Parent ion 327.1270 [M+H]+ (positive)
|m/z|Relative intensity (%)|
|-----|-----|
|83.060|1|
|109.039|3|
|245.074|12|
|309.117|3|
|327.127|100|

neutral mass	326.1201
candidate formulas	C17H18N4OS (-1.3 ppm), C11H21Cl2FN6 (+2.6 ppm), C12H18F4N4S (+2.7 ppm), C19H19ClN2O (+3.5 ppm); 26 CHNOPSFCl formulas within 5 ppm
formula	C17H18N4OS
rdbe	11
smiles	CC(C)c1ccc(-c2csc(NC(=O)c3ccnn3C)n2)cc1
instrument	Orbitrap ID-X
collision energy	NCE 20
